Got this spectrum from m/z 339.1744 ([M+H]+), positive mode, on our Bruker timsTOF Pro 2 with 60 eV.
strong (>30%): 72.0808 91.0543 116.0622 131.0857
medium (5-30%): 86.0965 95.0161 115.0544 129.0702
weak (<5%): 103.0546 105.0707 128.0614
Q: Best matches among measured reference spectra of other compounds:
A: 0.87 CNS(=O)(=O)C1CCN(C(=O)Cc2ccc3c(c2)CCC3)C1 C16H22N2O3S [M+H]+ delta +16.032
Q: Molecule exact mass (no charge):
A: 338.1664
Q: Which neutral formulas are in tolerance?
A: C17H26N2O3S (+2.1 ppm), C11H27N6O2PS (+5.2 ppm), C13H26N2O8 (-5.3 ppm), C19H24F2O3 (-6.6 ppm); 44 CHNOPSFCl formulas within 10 ppm
Q: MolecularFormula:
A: C17H26N2O3S
Q: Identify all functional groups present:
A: sulfone; urea; benzene ring
Q: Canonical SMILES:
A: C1CCc2cc(CNC(=O)N(CC)C(C)CS(C)(=O)=O)ccc21
